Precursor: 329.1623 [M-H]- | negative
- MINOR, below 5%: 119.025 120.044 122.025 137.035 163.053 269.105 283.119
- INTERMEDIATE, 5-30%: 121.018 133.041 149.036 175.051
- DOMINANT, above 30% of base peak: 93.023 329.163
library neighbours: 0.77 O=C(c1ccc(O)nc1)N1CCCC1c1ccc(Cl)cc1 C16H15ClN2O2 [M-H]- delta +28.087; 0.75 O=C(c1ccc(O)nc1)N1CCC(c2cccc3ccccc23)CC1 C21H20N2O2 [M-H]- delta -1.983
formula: C17H22N4O3
smiles: c1(O)ccc(C(=O)N2CC(COCC)C(c3cnn(C)c3)C2)cn1
instrument: Bruker timsTOF Pro 2
collision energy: 40 eV
ccs: 189.9
